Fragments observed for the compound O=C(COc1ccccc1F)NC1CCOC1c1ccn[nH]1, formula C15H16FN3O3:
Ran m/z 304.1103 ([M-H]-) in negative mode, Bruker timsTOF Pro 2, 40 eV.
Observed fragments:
111.025 999
160.049 217
141.046 200
148.042 195
168.057 83
